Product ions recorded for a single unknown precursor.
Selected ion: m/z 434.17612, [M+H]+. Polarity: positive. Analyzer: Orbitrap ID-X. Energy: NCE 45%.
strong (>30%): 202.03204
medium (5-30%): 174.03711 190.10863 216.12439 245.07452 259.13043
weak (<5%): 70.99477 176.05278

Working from [M+H]+: M = 434.17612 - 1.0073 = 433.1688 Da.
Mass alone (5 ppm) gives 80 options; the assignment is C22H23N7OS, error +0.8 ppm, RDBE 15.
Product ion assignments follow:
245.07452 C13H13N2OS+, loss of C9H11N5
216.12439 C11H14N5+, loss of C11H10N2OS
202.03204 C11H8NOS+, loss of C11H16N6
190.10863 C9H12N5+, loss of C13H12N2OS
174.03711 C10H8NS+, loss of C12H16N6O
Confirmed: c1(-n2nc(C)cc2C)cc(NCCNC(=O)c2sc(-c3ccccc3)nc2C)ncn1 (C22H23N7OS).
